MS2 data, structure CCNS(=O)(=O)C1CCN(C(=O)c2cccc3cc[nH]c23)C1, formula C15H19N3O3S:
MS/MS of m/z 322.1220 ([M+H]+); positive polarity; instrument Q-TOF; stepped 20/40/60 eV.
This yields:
144.046 , 100
116.051 , 53
322.123 , 6
89.040 , 6
